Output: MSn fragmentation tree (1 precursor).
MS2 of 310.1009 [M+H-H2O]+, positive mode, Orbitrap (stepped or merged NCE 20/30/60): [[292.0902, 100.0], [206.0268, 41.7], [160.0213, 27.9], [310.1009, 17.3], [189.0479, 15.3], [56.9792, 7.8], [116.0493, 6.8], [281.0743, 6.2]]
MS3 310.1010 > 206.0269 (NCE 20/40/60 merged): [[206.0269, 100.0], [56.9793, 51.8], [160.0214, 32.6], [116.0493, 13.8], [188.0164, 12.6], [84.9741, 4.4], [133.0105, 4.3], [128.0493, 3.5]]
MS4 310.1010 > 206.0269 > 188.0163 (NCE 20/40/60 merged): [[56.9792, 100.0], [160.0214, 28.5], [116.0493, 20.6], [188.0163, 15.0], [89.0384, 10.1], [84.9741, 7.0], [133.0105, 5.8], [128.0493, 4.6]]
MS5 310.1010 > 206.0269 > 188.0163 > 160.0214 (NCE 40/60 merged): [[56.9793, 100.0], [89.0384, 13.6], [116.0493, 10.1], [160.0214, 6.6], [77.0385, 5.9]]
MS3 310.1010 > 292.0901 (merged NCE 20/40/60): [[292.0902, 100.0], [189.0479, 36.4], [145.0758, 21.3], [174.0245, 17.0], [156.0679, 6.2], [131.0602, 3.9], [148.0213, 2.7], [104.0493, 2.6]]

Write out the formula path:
C17H16N3OS+ -(H2O)-> C17H14N3S+
{"formula": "C17H17N3O2S", "smiles": "Cn1cccc1C(O)CNC(=O)c1csc(-c2ccccc2)n1"}
